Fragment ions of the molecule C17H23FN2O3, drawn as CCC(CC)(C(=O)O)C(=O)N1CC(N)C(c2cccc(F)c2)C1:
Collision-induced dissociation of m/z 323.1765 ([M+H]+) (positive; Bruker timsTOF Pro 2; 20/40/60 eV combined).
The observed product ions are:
85.0402 300 C3H5N2O+
97.0653 234 C6H9O+
109.0453 572 C7H6F+
127.0547 226 C10H7+
146.0458 416
147.0608 588 C10H8F+
164.0873 789 C10H11FN+
181.1140 548 C10H14FN2+
207.0931 999 C11H12FN2O+
261.1763 683 C16H22FN2+
277.1713 854 C16H22FN2O+
305.1662 892 C17H22FN2O2+
323.1769 642 C17H24FN2O3+
Collision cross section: 172.4
